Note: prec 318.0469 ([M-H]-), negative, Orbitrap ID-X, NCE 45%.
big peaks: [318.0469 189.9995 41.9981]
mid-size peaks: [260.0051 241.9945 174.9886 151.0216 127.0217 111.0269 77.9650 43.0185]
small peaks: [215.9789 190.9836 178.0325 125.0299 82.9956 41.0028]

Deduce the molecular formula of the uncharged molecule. C12H17NO5S2. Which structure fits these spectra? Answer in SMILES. Cc1cc(S(=O)(=O)NC(=O)CC2OCCCO2)sc1C. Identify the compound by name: N-[(4,5-dimethylthiophen-2-yl)sulfonyl]-2-(1,3-dioxan-2-yl)acetamide.
